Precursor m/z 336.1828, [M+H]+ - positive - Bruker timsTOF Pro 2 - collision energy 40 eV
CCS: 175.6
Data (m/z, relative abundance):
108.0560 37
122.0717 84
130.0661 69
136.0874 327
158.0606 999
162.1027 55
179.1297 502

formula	C19H21N5O
name	2-methyl-3-[4-(pyridazin-3-yl)-1,4-diazepane-1-carbonyl]-1H-indole
smiles	Cc1[nH]c2ccccc2c1C(=O)N1CCCN(c2cccnn2)CC1
